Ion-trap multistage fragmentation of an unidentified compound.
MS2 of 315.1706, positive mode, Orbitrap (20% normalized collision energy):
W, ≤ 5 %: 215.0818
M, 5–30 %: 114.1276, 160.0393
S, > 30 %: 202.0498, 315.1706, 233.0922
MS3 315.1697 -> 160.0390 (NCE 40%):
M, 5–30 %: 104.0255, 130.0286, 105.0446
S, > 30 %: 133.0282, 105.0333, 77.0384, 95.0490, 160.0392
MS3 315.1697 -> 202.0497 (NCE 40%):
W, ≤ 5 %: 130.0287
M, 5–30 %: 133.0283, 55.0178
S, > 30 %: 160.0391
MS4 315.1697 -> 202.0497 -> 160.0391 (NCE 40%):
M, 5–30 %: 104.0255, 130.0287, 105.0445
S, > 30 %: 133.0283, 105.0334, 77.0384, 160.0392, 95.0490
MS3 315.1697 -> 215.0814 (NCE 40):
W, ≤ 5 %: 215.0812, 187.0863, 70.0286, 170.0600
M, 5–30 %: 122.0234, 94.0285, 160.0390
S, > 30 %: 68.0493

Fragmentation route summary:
C18H23N2O3+ -(C9H17NO)-> C9H6NO2+
C18H23N2O3+ -(C7H15N)-> C11H8NO3+ -(C2H2O)-> C9H6NO2+
C18H23N2O3+ -(C6H12O)-> C12H11N2O2+
{"adduct": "[M+H]+", "formula": "C18H22N2O3", "smiles": "CN(C(=O)CCN1C(=O)c2ccccc2C1=O)C1CCCCC1"}
